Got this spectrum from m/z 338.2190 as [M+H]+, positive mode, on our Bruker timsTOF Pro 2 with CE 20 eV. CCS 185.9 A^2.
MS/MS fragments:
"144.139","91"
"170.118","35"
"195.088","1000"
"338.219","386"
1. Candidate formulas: C16H27N5O3 (+1.0 ppm), C16H35NO2S2 (+2.4 ppm), C16H32FNO3S (+9.0 ppm); 16 CHNOPSFCl formulas within 10 ppm
2. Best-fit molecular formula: C16H27N5O3
3. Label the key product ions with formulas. 195.088 C8H11N4O2+, 170.118 C9H16NO2+, 144.139 C8H18NO+
4. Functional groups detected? methoxy; urea; morpholine; pyrimidine
5. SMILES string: COc1ncnc(N(C)C)c1NC(=O)N1CCOC(C(C)(C)C)C1
6. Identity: 2-tert-butyl-N-[4-(dimethylamino)-6-methoxypyrimidin-5-yl]morpholine-4-carboxamide
